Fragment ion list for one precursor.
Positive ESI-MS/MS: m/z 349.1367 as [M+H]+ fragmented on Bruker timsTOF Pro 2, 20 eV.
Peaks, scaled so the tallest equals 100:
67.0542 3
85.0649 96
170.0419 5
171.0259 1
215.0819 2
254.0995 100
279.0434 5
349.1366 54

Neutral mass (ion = [M+H]+): 349.1367 - 1.0073 = 348.1294 Da.
formula_candidates=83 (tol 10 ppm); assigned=C18H18F2N2O3; error=+2.5 ppm; rdbe=10
With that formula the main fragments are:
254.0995 C13H14F2NO2+, loss of C5H5NO
170.0419 C8H6F2NO+, loss of C10H13NO2
85.0649 C5H9O+, loss of C13H10F2N2O2
67.0542 C5H7+, loss of C13H12F2N2O3
Output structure c1cnccc1N(CC1CCCO1)C(=O)c1c(F)cc(OC)cc1F, formula C18H18F2N2O3.
